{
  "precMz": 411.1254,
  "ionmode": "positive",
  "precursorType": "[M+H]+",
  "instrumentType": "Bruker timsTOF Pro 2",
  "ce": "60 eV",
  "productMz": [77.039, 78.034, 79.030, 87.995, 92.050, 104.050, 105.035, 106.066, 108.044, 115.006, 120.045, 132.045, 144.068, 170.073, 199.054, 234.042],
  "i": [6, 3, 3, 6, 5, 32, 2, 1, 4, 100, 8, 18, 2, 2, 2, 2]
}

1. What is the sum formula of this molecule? C18H23ClN4O3S
2. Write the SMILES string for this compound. CN(C1CCCCC1)S(=O)(=O)c1ccc(NC(=O)Cn2cc(Cl)cn2)cc1
